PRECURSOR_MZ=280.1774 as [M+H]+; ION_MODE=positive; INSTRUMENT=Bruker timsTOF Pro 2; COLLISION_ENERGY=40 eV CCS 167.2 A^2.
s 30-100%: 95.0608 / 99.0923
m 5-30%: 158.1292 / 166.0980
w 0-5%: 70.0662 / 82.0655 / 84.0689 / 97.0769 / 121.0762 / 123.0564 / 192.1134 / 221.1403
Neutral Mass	279.1695
Precursor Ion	C13H22N5O2+
Formula	C13H21N5O2
Rdbe	6
Groups	amide, tertiary amine, piperazine, pyrazole
Name	N-methyl-2-{4-[2-(1-methyl-1H-pyrazol-4-yl)acetyl]piperazin-1-yl}acetamide
Smiles	c1(CC(=O)N2CCN(CC(=O)NC)CC2)cnn(C)c1
